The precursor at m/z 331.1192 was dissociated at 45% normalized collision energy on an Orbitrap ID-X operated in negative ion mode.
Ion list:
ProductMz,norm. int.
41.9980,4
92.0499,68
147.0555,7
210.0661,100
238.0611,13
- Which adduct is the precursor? [M-H]-
- Give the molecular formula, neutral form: C19H16N4O2
- 2D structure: Cc1ccc2ncc3c(=O)n(CC(=O)Nc4ccccc4)[nH]c3c2c1
- Identified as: 2-{8-METHYL-3-OXO-2H,3H,5H-PYRAZOLO[4,3-C]QUINOLIN-2-YL}-N-PHENYLACETAMIDE
